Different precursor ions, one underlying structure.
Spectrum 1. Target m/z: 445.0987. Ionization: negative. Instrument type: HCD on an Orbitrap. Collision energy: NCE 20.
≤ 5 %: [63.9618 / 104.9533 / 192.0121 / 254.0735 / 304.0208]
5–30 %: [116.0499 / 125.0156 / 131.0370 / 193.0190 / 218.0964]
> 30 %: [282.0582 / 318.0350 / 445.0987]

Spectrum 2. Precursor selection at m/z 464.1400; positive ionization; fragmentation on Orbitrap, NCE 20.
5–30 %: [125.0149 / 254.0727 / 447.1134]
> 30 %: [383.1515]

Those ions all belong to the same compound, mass 446.1060 from 445.0987 as [M-H]-; 446.1062 from 464.1400 as [M+NH4]+.
{"formula": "C22H23ClN2O4S", "fragments": "from the [M-H]- precursor, 318.0350 C16H13ClNO2S-, 304.0208 C15H11ClNO2S-, 192.0121 C9H6NO2S-, 116.0499 C8H6N-, 63.9618 O2S-", "smiles": "c1ccc2c(c1)c(S(=O)(=O)Cc1ccccc1Cl)cn2CC(=O)NCC1CCCO1"}
